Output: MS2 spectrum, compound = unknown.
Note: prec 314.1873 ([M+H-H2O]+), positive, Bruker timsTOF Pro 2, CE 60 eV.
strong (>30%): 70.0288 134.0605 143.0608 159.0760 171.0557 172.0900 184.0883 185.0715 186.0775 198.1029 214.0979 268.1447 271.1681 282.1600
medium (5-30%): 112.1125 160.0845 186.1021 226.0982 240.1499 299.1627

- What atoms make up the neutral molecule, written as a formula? C18H25N3O3
- Output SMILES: O=C(CN(CCCO)C1CC1)Nc1ccccc1N1CCCC1=O
- What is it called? 2-[cyclopropyl(3-hydroxypropyl)amino]-N-[2-(2-oxopyrrolidin-1-yl)phenyl]acetamide
